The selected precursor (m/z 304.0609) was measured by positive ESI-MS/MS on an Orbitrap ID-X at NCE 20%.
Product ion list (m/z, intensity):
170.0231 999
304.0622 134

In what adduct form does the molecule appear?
[M+H]+
Candidate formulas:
C10H11ClFN5O3 (+0.6 ppm), C16H11F2NOS (+2.3 ppm), C6H12F3N7S2 (-3.8 ppm); 26 CHNOPSFCl formulas within 5 ppm
Predicted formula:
C10H11ClFN5O3
What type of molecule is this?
Purine 2-deoxyribonucleosides
Identified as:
Clofarabine
Proposed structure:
Nc1nc(Cl)nc2c1ncn2C1OC(CO)C(O)C1F
